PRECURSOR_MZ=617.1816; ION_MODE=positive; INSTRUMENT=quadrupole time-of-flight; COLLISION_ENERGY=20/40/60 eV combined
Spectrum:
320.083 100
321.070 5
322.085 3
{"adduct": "[2M+Na]+", "formula": "C13H16FN3O2S"}
